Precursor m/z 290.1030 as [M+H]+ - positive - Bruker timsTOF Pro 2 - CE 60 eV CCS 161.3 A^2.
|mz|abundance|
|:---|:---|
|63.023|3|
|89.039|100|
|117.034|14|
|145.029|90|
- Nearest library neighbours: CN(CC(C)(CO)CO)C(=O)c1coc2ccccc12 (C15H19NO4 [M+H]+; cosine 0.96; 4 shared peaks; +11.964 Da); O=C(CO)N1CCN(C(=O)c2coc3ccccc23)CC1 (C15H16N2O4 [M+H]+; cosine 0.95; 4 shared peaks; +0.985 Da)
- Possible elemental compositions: C15H15NO5 (+2.4 ppm), C9H17F2NO7 (-5.5 ppm), C16H16FNOS (+7.1 ppm), C6H14F3N7OS (+8.5 ppm), C12H19NO5S (-9.2 ppm); 33 CHNOPSFCl formulas within 10 ppm
- Which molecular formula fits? C15H15NO5
- Fragment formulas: 145.029 C9H5O2+; 117.034 C8H5O+; 89.039 C7H5+
- The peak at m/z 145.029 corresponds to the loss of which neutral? C6H11NO3
- What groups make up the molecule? carboxylic acid, amide, benzene ring, morpholine, furan
- Top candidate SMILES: O=C(O)CC1CN(C(=O)c2coc3ccccc23)CCO1
- Name: 2-[4-(1-benzofuran-3-carbonyl)morpholin-2-yl]acetic acid
